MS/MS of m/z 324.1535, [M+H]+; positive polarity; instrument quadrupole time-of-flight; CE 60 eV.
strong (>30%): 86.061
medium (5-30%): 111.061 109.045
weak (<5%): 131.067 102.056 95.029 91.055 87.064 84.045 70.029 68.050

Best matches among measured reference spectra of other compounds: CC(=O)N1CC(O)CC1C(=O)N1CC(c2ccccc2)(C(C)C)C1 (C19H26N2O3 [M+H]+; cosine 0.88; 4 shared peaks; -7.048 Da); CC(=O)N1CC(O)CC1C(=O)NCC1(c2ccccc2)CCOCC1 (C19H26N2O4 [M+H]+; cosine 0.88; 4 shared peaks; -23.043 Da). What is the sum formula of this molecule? C13H20F3N3O3. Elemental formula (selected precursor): C13H21F3N3O3+. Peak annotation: 109.045 C7H6F+; 86.061 C4H8NO+. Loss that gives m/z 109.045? C6H15F2N3O3. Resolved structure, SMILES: NC(=O)C1CN(C(=O)NC(C2CCCC2)C(F)(F)F)CCO1.
